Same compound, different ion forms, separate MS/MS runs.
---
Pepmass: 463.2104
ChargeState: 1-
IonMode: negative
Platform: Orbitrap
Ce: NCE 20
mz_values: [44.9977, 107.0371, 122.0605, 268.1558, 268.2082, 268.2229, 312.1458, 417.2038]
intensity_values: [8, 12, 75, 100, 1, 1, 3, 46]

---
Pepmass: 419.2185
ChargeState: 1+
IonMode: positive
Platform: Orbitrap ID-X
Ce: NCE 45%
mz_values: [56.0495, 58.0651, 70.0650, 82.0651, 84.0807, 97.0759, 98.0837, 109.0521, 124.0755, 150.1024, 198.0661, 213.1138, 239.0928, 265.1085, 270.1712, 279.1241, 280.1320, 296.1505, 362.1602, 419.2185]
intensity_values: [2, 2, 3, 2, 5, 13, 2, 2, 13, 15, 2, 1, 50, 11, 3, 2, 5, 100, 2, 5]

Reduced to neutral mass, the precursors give 418.2122 from 463.2104 as [M+HCOO]-; 418.2112 from 419.2185 as [M+H]+.
1. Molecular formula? C23H26N6O2
2. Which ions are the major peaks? from the [M+H]+ precursor, 296.1505 C16H18N5O+; 239.0928 C13H11N4O+; 150.1024 C8H12N3+; 124.0755 C7H10NO+; 97.0759 C5H9N2+
3. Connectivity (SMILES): COc1ccccc1NC(=O)Nc1cccc(-c2ccc(N3CCN(C)CC3)nn2)c1
